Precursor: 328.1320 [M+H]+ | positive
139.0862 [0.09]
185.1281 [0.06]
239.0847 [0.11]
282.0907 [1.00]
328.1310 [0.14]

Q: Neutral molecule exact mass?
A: 327.1253
Q: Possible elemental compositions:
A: C17H17F4NO (+0.3 ppm), C14H21N3O4S (-1.7 ppm), C15H22NO5P (+3.6 ppm); 23 CHNOPSFCl formulas within 5 ppm
Q: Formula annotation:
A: C14H21N3O4S
Q: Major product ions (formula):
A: 282.0907 C12H16N3O3S+, 239.0847 C11H15N2O2S+, 185.1281 C9H17N2O2+, 139.0862 C7H11N2O+
Q: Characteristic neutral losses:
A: C2H6O (ethanol) to 282.0907
Q: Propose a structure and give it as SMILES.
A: CCOC(=O)NCC1CCN(S(=O)(=O)c2cccnc2)CC1
Q: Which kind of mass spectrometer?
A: Orbitrap ID-X
Q: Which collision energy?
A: NCE 20%
